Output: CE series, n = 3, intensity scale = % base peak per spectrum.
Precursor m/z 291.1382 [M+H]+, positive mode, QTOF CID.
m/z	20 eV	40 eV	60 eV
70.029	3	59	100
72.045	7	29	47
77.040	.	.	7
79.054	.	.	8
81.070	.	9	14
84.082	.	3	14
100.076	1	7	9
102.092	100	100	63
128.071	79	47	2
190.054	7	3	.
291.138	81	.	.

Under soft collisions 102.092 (C5H12NO+) leads; under hard collisions 70.029 (C3H4NO+) leads.
{"fragments": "128.071 C6H10NO2+, 102.092 C5H12NO+, 84.082 C5H10N+, 81.070 C6H9+, 72.045 C3H6NO+, 70.029 C3H4NO+", "formula": "C12H22N2O4S", "smiles": "CC1COCCN1C(=O)NCC1CCCCS1(=O)=O"}
